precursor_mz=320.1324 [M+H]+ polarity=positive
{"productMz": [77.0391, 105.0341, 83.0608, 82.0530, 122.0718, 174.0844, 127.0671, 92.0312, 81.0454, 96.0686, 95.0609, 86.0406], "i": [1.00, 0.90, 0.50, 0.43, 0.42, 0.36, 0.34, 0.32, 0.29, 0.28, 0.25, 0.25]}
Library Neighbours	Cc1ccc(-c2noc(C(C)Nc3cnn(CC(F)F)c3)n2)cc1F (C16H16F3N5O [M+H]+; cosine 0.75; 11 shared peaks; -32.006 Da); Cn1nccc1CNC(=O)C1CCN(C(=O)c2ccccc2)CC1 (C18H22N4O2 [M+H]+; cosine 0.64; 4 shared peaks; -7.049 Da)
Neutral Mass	319.1245
Formula	C15H15F2N5O
Smiles	CC(Nc1cnn(CC(F)F)c1)c1nnc(-c2ccccc2)o1
Name	1-(2,2-difluoroethyl)-N-[1-(5-phenyl-1,3,4-oxadiazol-2-yl)ethyl]-1H-pyrazol-4-amine
Instrument	Bruker timsTOF Pro 2
Collision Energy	60 eV
Ccs	180.9
